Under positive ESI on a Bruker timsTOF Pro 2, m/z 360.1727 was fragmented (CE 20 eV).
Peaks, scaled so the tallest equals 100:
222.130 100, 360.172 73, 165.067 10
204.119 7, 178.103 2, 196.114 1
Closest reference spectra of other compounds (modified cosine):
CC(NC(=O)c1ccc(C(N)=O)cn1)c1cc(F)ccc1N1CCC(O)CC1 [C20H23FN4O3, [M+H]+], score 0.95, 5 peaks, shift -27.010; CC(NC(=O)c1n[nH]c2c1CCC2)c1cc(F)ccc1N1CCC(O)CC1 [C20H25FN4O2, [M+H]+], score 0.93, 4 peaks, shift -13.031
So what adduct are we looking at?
[M+H]+
Formula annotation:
C19H22FN3O3
Product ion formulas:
222.130 C13H17FNO+, 204.119 C13H15FN+
So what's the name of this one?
N-{1-[5-fluoro-2-(4-hydroxypiperidin-1-yl)phenyl]ethyl}-3-hydroxypyridine-2-carboxamide
Structure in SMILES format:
O=C(NC(C)c1cc(F)ccc1N1CCC(O)CC1)c1ncccc1O
